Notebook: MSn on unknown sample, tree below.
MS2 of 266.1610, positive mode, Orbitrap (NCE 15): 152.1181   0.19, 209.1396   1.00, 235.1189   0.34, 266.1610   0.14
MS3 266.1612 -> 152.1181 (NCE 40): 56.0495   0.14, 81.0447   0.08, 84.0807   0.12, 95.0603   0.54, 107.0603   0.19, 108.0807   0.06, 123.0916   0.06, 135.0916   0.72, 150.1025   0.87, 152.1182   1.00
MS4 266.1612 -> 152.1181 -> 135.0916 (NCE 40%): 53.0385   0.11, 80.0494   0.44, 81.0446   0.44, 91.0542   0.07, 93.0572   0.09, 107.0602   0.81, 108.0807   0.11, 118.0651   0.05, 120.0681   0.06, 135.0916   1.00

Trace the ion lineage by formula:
C12H20N5O2+ -(C4H6N2O2)-> C8H14N3+ -(H3N)-> C8H11N2+
1. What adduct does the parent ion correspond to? [M+H]+
2. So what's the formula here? C12H19N5O2
3. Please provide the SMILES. CNC(=O)NCC(=O)N1CCC(c2cnc[nH]2)CC1
